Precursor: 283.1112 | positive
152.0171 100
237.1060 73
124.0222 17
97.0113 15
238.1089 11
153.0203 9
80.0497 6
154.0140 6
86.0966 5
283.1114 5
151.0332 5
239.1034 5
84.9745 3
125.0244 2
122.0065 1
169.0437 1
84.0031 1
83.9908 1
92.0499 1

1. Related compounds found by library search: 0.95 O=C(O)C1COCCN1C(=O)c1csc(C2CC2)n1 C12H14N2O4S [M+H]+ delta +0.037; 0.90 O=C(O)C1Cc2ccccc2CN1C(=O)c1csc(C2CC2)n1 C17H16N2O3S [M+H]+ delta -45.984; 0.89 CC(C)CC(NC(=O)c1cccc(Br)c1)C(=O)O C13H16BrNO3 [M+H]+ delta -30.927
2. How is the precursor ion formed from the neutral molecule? [M+H]+
3. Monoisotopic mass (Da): 282.1038
4. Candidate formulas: C13H18N2O3S (+0.4 ppm), C11H12F2N6O (-0.5 ppm), C10H16F6O2 (-5.4 ppm), C9H20ClN4O2P (+9.5 ppm); 33 CHNOPSFCl formulas within 10 ppm
5. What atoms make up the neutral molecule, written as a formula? C13H18N2O3S
6. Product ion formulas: 237.1060 C12H17N2OS+, 152.0171 C7H6NOS+, 124.0222 C6H6NS+
7. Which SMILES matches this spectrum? O=C(O)C(C)(CCC)NC(=O)c1csc(C2CC2)n1
8. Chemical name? 2-[(2-cyclopropyl-1,3-thiazol-4-yl)formamido]-2-methylpentanoic acid
9. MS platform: Bruker timsTOF Pro 2
10. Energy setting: 20/40/60 eV combined
11. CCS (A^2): 167.3
